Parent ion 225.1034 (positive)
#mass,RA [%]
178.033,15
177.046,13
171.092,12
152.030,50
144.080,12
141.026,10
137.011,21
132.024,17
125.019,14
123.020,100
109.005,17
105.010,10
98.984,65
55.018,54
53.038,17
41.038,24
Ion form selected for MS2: [M+H-H2O]+. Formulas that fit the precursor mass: C11H15FN2O3 (+0.1 ppm), C8H20Cl2N4 (+0.8 ppm), C7H14N8S (+2.0 ppm), C8H16F2N2O4 (-4.6 ppm), C14H14N2O2 (+4.8 ppm); 9 CHNOPSFCl formulas within 5 ppm. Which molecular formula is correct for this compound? C14H14N2O2. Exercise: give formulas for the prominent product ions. 177.046 C12H5N2+; 55.018 C3H3O+; 53.038 C4H5+; 41.038 C3H5+. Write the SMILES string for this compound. c1cccc(-c2cnn(C3CCC3C(=O)O)c2)c1. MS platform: Orbitrap ID-X. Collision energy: 60% (normalized).
